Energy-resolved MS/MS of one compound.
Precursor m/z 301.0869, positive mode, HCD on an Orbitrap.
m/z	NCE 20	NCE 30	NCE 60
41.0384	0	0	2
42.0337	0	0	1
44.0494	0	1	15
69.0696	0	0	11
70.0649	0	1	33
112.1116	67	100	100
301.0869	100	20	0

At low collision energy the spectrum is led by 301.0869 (C14H19Cl2N2O+); at high energy, 112.1116 (C7H14N+) takes over.
adduct: [M+H]+
fragments: 112.1116 C7H14N+; 70.0649 C4H8N+; 69.0696 C5H9+; 44.0494 C2H6N+
formula: C14H18Cl2N2O
smiles: c1(Cl)cc(Cl)cc(NC(=O)CN2CCC(C)CC2)c1
